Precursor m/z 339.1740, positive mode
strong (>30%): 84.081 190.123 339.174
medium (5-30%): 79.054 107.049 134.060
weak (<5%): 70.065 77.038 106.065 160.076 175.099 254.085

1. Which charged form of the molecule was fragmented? [M+H]+
2. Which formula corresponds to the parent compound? C17H26N2O3S
3. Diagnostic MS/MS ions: 84.081 = tetrahydropyridinium (piperidine type); 77.038 = phenyl
4. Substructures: amide, sulfonamide, benzene ring, piperidine
5. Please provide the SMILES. Cc1ccc(NC(=O)C(C)(C)C)cc1S(=O)(=O)N1CCCCC1
6. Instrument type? Bruker timsTOF Pro 2
7. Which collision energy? stepped 20/40/60 eV
8. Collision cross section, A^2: 177.1
